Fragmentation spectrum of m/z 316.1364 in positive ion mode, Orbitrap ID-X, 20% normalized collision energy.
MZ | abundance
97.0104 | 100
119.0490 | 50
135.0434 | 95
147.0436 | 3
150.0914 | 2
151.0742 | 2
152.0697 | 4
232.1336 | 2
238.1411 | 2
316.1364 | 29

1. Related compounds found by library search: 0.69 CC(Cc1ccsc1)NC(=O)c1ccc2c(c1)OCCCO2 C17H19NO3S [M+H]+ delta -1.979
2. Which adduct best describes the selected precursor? [M+H]+
3. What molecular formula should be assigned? C18H21NO2S
4. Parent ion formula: C18H22NO2S+
5. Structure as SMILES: Cc1ccccc1C(=O)N(Cc1cccs1)C1CCOCC1
